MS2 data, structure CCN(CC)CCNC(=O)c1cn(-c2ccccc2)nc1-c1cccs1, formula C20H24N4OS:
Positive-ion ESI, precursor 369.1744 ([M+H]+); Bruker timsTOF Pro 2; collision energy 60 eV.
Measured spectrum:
high (over 30%): 77.0385 [C6H5+], 104.0495, 116.0497, 122.0062, 197.0423, 252.0591 [C14H10N3S+], 253.0432 [C14H9N2OS+]
mid (5 to 30%): 150.0014
Collision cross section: 195.6
